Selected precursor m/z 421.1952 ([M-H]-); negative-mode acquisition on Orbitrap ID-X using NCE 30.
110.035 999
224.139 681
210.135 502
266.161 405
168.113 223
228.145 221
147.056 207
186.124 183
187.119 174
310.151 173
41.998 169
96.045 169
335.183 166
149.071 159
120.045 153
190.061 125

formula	C17H26N8O5
np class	Carbohydrates / Nucleosides / Pyrimidine nucleos(t)ides
name	Blasticidin S
smiles	CN(CCC(N)CC(=O)NC1C=CC(n2ccc(N)nc2=O)OC1C(=O)O)C(=N)N
main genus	Streptomyces
